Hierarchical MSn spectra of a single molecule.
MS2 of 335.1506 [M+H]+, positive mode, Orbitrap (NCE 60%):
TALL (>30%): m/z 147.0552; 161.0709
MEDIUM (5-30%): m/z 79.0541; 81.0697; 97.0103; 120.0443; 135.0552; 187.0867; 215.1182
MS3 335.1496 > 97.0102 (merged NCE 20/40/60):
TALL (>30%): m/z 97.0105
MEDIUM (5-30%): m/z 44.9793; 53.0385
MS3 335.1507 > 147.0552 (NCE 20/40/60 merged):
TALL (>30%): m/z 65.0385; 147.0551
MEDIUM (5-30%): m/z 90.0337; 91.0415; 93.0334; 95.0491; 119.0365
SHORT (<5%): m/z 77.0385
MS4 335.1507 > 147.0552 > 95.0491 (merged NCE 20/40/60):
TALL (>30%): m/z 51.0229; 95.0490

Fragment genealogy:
C19H19N4O2+ -(C11H12N2O)-> C8H7N2O+ -(C2N2)-> C6H7O+
{"formula": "C19H18N4O2", "smiles": "N#Cc1ccnc(OCC2CCN(c3nc4ccccc4o3)CC2)c1"}
